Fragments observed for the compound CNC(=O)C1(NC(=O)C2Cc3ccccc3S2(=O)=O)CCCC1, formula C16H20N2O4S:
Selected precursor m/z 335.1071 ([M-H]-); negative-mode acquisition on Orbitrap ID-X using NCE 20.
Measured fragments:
335.1066 26
271.1445 100
253.1340 2
167.0819 36
167.0166 11
